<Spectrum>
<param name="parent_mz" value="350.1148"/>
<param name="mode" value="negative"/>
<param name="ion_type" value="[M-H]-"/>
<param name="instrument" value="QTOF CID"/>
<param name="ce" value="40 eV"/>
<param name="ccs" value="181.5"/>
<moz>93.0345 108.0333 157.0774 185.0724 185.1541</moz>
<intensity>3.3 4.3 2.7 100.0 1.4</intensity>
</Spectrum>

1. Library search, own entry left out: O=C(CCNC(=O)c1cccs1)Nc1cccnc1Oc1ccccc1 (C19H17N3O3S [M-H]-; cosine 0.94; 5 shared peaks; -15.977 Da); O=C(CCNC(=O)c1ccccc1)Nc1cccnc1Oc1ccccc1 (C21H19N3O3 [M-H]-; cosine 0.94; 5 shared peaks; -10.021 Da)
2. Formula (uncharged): C19H17N3O4
3. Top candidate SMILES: O=C(CCNC(=O)c1ccco1)Nc1cccnc1Oc1ccccc1
